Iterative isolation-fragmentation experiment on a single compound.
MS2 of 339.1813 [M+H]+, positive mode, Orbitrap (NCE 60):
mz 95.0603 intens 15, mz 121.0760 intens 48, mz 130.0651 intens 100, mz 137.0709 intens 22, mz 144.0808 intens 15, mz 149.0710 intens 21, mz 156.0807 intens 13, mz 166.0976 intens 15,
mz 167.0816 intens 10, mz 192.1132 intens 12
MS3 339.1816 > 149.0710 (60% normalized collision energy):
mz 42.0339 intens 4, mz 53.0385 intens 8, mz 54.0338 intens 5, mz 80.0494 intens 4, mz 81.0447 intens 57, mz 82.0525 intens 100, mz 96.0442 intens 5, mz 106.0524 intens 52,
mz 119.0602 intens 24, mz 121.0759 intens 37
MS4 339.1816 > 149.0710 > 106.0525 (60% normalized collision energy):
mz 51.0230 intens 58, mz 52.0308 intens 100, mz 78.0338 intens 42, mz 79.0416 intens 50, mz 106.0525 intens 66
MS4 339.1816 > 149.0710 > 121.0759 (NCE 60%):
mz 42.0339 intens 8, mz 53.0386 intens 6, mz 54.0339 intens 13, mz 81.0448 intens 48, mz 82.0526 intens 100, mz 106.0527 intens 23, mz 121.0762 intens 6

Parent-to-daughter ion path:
C19H23N4O2+ -(C11H14N2O)-> C8H9N2O+ -(C2H3O)-> C6H6N2+
C19H23N4O2+ -(C11H14N2O)-> C8H9N2O+ -(CO)-> C7H9N2+
What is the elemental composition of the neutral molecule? C19H22N4O2. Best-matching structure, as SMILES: O=C(NC(CO)Cc1c[nH]c2ccccc12)C1CCc2nccn2C1.
